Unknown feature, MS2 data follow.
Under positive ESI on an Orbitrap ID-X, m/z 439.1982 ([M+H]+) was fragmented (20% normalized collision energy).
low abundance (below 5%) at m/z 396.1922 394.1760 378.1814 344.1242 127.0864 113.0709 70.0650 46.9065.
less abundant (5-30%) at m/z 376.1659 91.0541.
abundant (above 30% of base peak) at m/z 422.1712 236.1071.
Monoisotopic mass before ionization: 438.1903. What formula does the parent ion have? C23H27N4O5+. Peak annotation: 422.1712 C23H24N3O5+, 236.1071 C16H14NO+, 91.0541 C7H7+. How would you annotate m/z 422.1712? C23H24N3O5+. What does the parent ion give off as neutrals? H3N (ammonia) to 422.1712. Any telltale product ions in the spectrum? 91.0541 = benzyl/tropylium. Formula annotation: C23H26N4O5. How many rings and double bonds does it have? 13. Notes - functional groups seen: carboxylic acid, amide, urea, benzene ring, indole. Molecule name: EiM08-11065. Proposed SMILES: NC(=O)NCCCC(NC(=O)Cn1ccc2cc(OCc3ccccc3)ccc21)C(=O)O.
